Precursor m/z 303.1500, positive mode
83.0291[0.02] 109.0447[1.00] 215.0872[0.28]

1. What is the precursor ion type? [M+H]+
2. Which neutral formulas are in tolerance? C14H23ClF4 (+0.9 ppm), C17H19FN2O2 (-1.1 ppm), C19H23ClO (-3.4 ppm), C12H22N4O3S (+4.8 ppm); 17 CHNOPSFCl formulas within 5 ppm
3. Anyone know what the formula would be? C17H19FN2O2
4. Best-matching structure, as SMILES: CC(NCc1ccc(OCc2cccc(F)c2)cc1)C(N)=O
5. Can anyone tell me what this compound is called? Safinamide
6. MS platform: Orbitrap ID-X
7. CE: NCE 20/30/60 merged
